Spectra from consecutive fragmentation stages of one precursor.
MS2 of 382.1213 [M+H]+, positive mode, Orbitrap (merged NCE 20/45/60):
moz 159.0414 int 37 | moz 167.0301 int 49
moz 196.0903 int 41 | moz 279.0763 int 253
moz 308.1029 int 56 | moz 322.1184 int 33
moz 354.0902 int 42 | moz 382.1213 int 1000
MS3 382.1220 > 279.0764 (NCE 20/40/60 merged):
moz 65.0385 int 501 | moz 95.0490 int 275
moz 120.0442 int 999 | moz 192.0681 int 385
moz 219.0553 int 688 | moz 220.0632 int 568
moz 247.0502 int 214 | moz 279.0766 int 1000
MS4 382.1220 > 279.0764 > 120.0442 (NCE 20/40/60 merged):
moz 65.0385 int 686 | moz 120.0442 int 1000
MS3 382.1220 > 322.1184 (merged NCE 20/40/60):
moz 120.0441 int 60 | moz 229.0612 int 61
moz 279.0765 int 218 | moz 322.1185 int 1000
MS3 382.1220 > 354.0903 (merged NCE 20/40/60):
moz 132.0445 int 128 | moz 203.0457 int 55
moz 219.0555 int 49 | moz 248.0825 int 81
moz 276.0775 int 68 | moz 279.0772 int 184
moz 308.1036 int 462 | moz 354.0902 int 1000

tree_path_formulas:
C20H20N3O3S+ -(C4H9NS)-> C16H11N2O3+
C20H20N3O3S+ -(C2H4S)-> C18H16N3O3+
C20H20N3O3S+ -(C2H4)-> C18H16N3O3S+
Elemental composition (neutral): C20H19N3O3S
SMILES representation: COC(=O)c1ccc2c(=O)n(-c3ccccc3)c(N3CCSCC3)nc2c1
